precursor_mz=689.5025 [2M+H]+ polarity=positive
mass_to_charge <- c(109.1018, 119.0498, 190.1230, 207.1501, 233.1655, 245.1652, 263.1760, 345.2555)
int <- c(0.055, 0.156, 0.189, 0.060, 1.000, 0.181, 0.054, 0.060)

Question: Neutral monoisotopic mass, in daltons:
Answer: 344.2464
Question: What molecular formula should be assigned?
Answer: C21H32N2O2
Question: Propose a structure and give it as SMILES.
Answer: CCC(C)NC(=O)c1cccc(CNC2CCOC3(CCCC3)C2)c1
Question: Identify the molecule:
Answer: N-(butan-2-yl)-3-[({6-oxaspiro[4.5]decan-9-yl}amino)methyl]benzamide
Question: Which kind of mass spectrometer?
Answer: Bruker timsTOF Pro 2
Question: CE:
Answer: 60 eV
Question: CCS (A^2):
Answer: 272.3
